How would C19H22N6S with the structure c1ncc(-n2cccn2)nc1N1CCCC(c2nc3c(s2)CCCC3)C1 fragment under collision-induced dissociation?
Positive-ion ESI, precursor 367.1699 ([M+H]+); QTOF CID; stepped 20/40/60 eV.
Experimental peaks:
Ion m/z = 93.045,132.057,133.076,140.053,145.053,152.054,153.061,166.069,174.078,178.069,180.085,188.094,190.069,191.077,192.084,194.100,206.100,214.109,228.125,367.172
abundance = 0.03,0.02,0.03,0.12,0.02,0.03,0.02,0.06,0.04,0.06,0.04,0.09,0.05,0.09,0.06,0.05,0.43,0.07,0.54,1.00
Ion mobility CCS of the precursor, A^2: 182.1
